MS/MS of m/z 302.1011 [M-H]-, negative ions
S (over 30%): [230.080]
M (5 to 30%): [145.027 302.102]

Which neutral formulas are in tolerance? C14H16F3NO3 (+0.5 ppm), C11H18ClN5O3 (-4.8 ppm), C12H16ClF2N5 (+7.1 ppm); 40 CHNOPSFCl formulas within 10 ppm
Give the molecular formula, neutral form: C14H16F3NO3
Functional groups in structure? carboxylic acid; amide; benzene ring; trifluoromethyl
Which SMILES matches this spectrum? CC(C)N(CCC(=O)O)C(=O)c1ccc(C(F)(F)F)cc1
Instrument: Bruker timsTOF Pro 2
Which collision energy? 20 eV
Collision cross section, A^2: 169.7
